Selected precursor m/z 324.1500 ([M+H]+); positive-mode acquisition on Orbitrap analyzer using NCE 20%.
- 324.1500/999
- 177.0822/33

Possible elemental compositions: C19H18FN3O (-2.1 ppm), C21H22ClN (-4.2 ppm), C10H21N5O7 (-4.3 ppm); 18 CHNOPSFCl formulas within 5 ppm
Q: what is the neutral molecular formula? C19H18FN3O
Any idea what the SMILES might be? N#Cc1ccc(CN2CC3CC(C2)c2cccc(=O)n2C3)c(F)c1
